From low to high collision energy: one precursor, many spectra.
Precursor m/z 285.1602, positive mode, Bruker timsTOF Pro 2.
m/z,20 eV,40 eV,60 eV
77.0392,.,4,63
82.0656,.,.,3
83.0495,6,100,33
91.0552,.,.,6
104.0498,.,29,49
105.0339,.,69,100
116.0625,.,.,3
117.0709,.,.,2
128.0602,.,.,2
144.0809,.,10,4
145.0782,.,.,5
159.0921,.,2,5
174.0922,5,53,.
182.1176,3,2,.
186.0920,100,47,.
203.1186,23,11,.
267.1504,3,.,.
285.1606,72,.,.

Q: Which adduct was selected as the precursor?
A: [M+H]+
Q: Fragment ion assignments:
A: 203.1186 C12H15N2O+, 186.0920 C12H12NO+, 174.0922 C11H12NO+, 144.0809 C10H10N+, 83.0495 C5H7O+, 77.0392 C6H5+
Q: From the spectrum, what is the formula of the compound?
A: C17H20N2O2
Q: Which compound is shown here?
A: N-[2-(5-methyl-2-phenyl-1,3-oxazol-4-yl)ethyl]cyclobutanecarboxamide
Q: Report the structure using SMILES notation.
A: O=C(NCCc1nc(-c2ccccc2)oc1C)C1CCC1
